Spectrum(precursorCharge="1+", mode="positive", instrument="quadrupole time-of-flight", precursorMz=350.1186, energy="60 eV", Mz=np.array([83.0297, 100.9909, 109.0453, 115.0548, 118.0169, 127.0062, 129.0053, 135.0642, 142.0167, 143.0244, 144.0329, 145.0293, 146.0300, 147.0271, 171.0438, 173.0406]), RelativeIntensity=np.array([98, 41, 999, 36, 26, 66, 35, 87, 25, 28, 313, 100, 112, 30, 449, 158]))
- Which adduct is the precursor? [M+H]+
- From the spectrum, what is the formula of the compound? C16H17ClFN5O
- SMILES: C1CN(C(=O)Cc2ccccc2F)CCN1c1ncnc(N)c1Cl
